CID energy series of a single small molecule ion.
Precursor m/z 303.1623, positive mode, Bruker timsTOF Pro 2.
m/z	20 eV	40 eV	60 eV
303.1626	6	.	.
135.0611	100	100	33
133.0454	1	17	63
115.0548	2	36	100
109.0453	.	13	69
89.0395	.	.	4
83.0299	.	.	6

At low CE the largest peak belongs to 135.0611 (C9H8F+); by high CE, 115.0548 (C9H7+) is largest.
Q: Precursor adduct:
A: [M+H]+
Q: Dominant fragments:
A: 135.0611 C9H8F+; 133.0454 C9H6F+; 115.0548 C9H7+; 109.0453 C7H6F+
Q: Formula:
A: C16H19FN4O
Q: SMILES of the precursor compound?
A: OC1(Cn2ccnn2)CCN(CC=Cc2ccc(F)cc2)C1
